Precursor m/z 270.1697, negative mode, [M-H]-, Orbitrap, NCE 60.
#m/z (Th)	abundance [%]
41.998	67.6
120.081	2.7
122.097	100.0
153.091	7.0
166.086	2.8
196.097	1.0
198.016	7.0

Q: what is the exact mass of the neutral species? 271.1784
Composition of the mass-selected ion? C14H24NO4-
Peak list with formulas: 153.091 C9H13O2-, 122.097 C8H12N-, 41.998 CNO-
Which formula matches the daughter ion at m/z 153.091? C9H13O2-
Predicted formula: C14H25NO4
Please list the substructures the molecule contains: carboxylic acid, carbamate
Name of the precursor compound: Boc-dl-cha-oh
Give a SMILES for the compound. CC(C)(C)OC(=O)NC(CC1CCCCC1)C(=O)O
